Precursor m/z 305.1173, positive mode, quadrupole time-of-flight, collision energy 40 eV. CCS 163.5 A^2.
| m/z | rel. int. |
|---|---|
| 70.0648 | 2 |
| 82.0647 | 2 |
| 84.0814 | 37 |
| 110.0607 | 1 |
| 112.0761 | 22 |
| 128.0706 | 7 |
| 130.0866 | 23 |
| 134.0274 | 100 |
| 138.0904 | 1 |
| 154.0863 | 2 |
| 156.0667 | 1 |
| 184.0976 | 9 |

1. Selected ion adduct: [M+H]+
2. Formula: C12H20N2O5S
3. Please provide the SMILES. CC1(C(=O)O)CCN(C(=O)CCN2CCCS2(=O)=O)C1
